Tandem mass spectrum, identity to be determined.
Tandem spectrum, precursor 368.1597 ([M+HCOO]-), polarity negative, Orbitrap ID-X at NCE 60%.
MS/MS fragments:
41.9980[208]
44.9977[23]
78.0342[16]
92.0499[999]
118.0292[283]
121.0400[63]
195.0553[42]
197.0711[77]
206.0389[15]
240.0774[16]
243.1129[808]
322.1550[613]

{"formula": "C19H21N3O2", "smiles": "O=C(Nc1cccc(C(=O)NC2CCCCC2)c1)c1cccnc1"}
